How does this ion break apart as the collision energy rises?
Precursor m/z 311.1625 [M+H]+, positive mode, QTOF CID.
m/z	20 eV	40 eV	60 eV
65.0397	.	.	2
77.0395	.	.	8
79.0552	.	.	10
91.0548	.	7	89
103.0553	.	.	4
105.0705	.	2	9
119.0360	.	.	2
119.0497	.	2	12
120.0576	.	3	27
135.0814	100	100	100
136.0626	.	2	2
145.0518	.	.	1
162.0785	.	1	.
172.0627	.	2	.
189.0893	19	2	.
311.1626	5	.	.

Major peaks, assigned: 189.0893 C8H9N6+; 135.0814 C9H11O+; 119.0497 C8H7O+; 91.0548 C7H7+. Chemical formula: C16H18N6O. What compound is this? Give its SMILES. Cc1cc(CNc2ncnc(-n3cccn3)c2N)ccc1OC. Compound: N4-[(4-methoxy-3-methylphenyl)methyl]-6-(1H-pyrazol-1-yl)pyrimidine-4,5-diamine.
